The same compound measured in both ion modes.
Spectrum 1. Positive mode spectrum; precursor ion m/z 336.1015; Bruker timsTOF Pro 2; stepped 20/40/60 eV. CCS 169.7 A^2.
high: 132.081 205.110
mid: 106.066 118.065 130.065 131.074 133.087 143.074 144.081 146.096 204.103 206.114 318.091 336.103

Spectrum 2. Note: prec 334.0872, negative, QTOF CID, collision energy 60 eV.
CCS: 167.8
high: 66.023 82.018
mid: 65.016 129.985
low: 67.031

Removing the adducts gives 335.0942 from 336.1015 as [M+H]+; 335.0945 from 334.0872 as [M-H]-.
Molecular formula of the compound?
C15H17N3O4S
Product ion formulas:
from the [M+H]+ precursor, 205.110 C12H15NO2+; 144.081 C10H10N+; 132.081 C9H10N+; 130.065 C9H8N+; 118.065 C8H8N+
Substance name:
3-[1-(1H-imidazole-4-sulfonyl)-1,2,3,4-tetrahydroquinolin-3-yl]propanoic acid
Please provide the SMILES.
c1ccc2c(c1)N(S(=O)(=O)c1c[nH]cn1)CC(CCC(=O)O)C2
